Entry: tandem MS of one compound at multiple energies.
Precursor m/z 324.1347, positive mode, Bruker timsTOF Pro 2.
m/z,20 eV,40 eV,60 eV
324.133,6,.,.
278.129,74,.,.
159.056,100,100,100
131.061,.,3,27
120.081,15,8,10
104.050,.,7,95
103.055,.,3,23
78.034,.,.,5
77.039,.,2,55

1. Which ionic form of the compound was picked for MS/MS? [M+H]+
2. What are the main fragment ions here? 278.129 C17H16N3O+; 159.056 C9H7N2O+; 131.061 C8H7N2+; 120.081 C8H10N+; 103.055 C8H7+; 77.039 C6H5+
3. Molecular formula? C18H17N3O3
4. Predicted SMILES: Cc1ccc2[nH]nc(C(=O)NC(Cc3ccccc3)C(=O)O)c2c1
